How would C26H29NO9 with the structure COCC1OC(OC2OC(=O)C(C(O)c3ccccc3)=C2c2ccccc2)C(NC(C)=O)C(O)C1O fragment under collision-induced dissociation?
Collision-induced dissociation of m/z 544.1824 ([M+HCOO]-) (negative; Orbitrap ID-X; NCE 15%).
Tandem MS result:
- Major (over 30%): 263.0696 [C17H11O3-]
- Moderate (5 to 30%): 100.0400 [C4H6NO2-],160.0611 [C6H10NO4-],234.0971 [C9H16NO6-]
- Minor (up to 5%): 101.0240 [C4H5O3-]
